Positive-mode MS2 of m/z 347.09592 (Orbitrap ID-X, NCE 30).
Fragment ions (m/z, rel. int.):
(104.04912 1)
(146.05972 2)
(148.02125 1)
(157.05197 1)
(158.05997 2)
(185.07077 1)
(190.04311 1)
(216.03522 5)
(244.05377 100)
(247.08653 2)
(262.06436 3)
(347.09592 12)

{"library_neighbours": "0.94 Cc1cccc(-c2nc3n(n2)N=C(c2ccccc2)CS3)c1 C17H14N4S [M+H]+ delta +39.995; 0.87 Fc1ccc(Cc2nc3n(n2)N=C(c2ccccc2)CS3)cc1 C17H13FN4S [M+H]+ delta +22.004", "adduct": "[M+H]+", "candidate_formulas": "C19H14N4OS (-0.5 ppm), C9H12F2N10OS (+0.6 ppm), C19H20ClO2P (-0.9 ppm), C14H17F2N2O4P (-2.2 ppm), C13H16ClF5N2O (+4.4 ppm); 49 CHNOPSFCl formulas within 5 ppm", "formula": "C19H14N4OS", "precursor_ion": "C19H15N4OS+", "fragments": "244.05377 C12H10N3OS+", "smiles": "Cc1c(-c2nnc3n2N=C(c2ccccc2)CS3)oc2ccccc12"}
